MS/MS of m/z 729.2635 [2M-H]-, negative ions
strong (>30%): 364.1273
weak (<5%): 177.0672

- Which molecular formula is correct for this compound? C18H18F3N3O2
- Substructures: amide; aniline nitrogen; benzene ring; pyridine; piperazine; trifluoromethyl
- Elucidated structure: Cc1cc(C(=O)N2CCN(c3ccc(C(F)(F)F)cc3)CC2)cc(O)n1
- MS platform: Bruker timsTOF Pro 2
- Collision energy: stepped 20/40/60 eV
- Collision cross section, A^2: 266.6
